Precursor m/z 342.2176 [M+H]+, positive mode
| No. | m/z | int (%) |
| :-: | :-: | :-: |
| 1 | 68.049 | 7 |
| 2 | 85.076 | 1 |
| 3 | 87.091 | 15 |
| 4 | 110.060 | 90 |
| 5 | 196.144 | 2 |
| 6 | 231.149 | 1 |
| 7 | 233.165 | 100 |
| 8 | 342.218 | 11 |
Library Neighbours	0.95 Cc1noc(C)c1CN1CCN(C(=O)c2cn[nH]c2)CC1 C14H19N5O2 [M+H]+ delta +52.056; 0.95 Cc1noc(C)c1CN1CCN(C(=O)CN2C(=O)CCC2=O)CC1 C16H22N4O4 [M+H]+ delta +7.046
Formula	C20H27N3O2
Fragments	233.165 C14H21N2O+, 110.060 C6H8NO+, 87.091 C4H11N2+
Groups	amide; tertiary amine; benzene ring; piperazine
Smiles	Cc1noc(C)c1CN1CCN(C(=O)CCCc2ccccc2)CC1
Instrument	Orbitrap ID-X
Collision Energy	NCE 20
